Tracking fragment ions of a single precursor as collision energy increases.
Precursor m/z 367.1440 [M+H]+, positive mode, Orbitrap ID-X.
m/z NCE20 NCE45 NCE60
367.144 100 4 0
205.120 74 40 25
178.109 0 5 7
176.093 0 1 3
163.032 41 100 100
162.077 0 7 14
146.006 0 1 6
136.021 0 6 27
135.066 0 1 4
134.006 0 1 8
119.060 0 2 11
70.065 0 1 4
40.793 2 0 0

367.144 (C17H19N8S+) rules the low-energy spectrum, and 163.032 (C8H7N2S+) rules the high-energy one.
Question: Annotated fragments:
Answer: 205.120 C9H13N6+, 163.032 C8H7N2S+, 162.077 C7H8N5+, 119.060 C7H7N2+
Question: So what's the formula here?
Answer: C17H18N8S
Question: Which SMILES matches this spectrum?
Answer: c1csc(-c2[nH]ncc2CN2CCN(c3cnn4cnnc4c3)CC2)c1
Question: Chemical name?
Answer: 1-{[3-(THIOPHEN-2-YL)-1H-PYRAZOL-4-YL]METHYL}-4-{[1,2,4]TRIAZOLO[4,3-B]PYRIDAZIN-7-YL}PIPERAZINE
